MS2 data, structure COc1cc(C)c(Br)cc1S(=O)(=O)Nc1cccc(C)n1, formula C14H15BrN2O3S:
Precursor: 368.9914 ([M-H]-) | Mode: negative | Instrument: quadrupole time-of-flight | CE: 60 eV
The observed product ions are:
78.9187	100
91.0308	32
107.0607	17
107.0649	16
66.0360	3
CCS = 171.8
